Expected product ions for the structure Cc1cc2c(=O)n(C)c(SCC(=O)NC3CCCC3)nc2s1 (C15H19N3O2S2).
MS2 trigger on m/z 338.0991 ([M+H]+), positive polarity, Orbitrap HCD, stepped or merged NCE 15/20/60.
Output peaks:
strong (>30%): 253.0099 152.0163
medium (5-30%): 170.0270 180.0114 338.0984
weak (<5%): 209.0841
